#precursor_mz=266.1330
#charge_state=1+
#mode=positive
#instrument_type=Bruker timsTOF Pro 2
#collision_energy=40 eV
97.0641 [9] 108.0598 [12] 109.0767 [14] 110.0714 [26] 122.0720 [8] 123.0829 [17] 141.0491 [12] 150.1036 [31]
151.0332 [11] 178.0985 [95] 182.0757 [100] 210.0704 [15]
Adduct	[M+H]+
Formula	C13H19N3OS
Groups	lactam; thioether; pyrazole
Smiles	C1(=O)C(SCC(=C)C)CCCN1c1cnn(C)c1
